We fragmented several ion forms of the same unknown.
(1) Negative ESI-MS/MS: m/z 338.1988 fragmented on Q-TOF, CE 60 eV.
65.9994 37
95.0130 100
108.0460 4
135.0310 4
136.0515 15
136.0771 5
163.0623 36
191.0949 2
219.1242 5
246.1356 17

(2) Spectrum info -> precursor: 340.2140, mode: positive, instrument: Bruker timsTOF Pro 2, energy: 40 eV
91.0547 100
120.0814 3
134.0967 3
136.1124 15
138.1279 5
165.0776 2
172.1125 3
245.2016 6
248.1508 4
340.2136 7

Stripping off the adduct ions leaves 339.2061 from 338.1988 as [M-H]-; 339.2067 from 340.2140 as [M+H]+.
{"formula": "C19H25N5O", "fragments": "from the [M-H]- precursor, 246.1356 C12H16N5O-; 163.0623 C7H7N4O-; 136.0771 C8H10NO-; 136.0515 C6H6N3O-; 95.0130 C3HN3O-", "smiles": "O=C(c1c[nH]nn1)N1CCCC1C1CCN(Cc2ccccc2)CC1"}
